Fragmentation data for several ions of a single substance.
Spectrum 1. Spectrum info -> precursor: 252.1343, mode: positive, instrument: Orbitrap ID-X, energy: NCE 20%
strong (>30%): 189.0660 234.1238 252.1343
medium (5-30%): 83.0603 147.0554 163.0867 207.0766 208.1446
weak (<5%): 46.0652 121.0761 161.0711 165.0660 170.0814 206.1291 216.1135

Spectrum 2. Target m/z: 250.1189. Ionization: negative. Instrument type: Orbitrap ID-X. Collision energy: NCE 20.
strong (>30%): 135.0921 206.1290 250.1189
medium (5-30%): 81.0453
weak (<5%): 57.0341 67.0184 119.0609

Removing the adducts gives 251.1270 from 252.1343 as [M+H]+; 251.1262 from 250.1189 as [M-H]-.
Q: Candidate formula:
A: C12H17N3O3
Q: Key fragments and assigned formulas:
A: from the [M-H]- precursor, 206.1290 C11H16N3O-; 135.0921 C8H11N2-; 119.0609 C7H7N2-; 81.0453 C4H5N2-
Q: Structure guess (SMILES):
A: CCN1C(=O)CCC(C(=O)O)C1c1ccnn1C
